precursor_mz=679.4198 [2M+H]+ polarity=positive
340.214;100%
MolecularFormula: C19H25N5O
Key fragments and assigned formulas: 340.214 C19H26N5O+
Instrument: Bruker timsTOF Pro 2
Which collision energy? 40 eV
Collision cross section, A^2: 252.4
